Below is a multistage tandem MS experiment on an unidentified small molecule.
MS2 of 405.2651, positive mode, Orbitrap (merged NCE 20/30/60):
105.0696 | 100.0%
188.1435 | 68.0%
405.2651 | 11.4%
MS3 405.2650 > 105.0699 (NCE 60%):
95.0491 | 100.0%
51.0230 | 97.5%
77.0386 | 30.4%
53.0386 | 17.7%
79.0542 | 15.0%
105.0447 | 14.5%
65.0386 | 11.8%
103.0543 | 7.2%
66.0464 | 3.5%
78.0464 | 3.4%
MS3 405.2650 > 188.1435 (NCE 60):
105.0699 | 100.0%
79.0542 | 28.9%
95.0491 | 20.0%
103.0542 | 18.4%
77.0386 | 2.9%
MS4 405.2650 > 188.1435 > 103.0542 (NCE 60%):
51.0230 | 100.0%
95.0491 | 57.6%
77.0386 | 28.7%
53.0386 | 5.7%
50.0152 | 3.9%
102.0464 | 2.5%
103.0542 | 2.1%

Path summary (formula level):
C25H33N4O+ -(C17H24N4O)-> C8H9+
C25H33N4O+ -(C12H15N3O)-> C13H18N+ -(C5H11N)-> C8H7+
PRECURSOR_TYPE: [M+H]+. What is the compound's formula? C25H32N4O. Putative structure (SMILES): Cc1ccccc1CN1CCC(N2CCC(n3c(=O)[nH]c4ccccc43)CC2)CC1. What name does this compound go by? TBPB.
